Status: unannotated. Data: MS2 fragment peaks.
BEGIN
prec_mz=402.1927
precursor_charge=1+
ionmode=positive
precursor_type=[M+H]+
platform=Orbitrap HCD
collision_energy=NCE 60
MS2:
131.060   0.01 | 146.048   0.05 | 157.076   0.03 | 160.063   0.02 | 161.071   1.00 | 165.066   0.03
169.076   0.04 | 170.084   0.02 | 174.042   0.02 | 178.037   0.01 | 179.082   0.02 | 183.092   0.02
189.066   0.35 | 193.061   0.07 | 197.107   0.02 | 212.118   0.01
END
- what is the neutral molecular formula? C23H23N5O2
- Identify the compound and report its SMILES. Cn1c(=O)c2ccc(C(=O)N3CCC(c4ccc5cccnc5n4)CC3)cc2n1C
